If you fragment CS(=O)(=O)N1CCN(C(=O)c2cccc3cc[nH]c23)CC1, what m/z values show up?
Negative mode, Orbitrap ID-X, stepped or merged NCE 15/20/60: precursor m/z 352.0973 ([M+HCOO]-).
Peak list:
{306.091, 999} C14H16N3O3S-, {185.071, 206} C11H9N2O-, {93.996, 145} CH4NO2S-, {116.050, 139} C8H6N-, {228.114, 131} C13H14N3O-, {159.056, 119} C9H7N2O-, {41.998, 77} CNO-, {44.998, 59}
